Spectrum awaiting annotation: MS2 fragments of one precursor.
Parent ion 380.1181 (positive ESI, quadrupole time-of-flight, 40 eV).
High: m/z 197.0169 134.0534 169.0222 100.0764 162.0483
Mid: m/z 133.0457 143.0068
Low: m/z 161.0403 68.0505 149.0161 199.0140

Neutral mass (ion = [M+H]+): 380.1181 - 1.0073 = 379.1108 Da.
Taking C18H19ClFN3O3 from the 124 candidates at 10 ppm (+2.4 ppm error, RDBE 10).
Observed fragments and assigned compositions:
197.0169 C10H7ClFO+, loss of C8H13N3O2
169.0222 C9H7ClF+, loss of C9H13N3O3
143.0068 C7H5ClF+, loss of C11H15N3O3
133.0457 C9H6F+, loss of C9H14ClN3O3
100.0764 C5H10NO+, loss of C13H10ClFN2O2
Fragment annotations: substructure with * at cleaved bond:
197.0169 *C(=O)C1CC1c1c(F)cccc1Cl
169.0222 *C1CC1c1c(F)cccc1Cl
143.0068 *C(*)c1c(F)cccc1Cl
133.0457 *c1cccc(F)c1C1CC1*
The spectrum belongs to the C18H19ClFN3O3 compound COC1CC(c2nnc(C)o2)N(C(=O)C2CC2c2c(F)cccc2Cl)C1.
